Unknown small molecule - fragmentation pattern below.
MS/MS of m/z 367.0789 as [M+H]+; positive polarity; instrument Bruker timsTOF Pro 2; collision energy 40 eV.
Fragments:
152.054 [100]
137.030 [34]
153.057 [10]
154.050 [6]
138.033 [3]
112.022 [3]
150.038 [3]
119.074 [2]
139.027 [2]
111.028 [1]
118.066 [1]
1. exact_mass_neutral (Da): 366.0708
2. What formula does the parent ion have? C16H19N2O4S2+
3. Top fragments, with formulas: 152.054 C8H10NS+, 137.030 C7H7NS+, 112.022 C5H6NS+
4. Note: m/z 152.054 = C8H10NS+
5. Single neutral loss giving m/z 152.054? C8H9NO4S
6. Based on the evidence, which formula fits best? C16H18N2O4S2
7. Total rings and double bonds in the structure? 9
8. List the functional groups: sulfonamide, benzene ring, thiazole
9. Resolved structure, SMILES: C1CC(NS(=O)(=O)c2cccc3c2OCCO3)(c2nc(C)cs2)C1
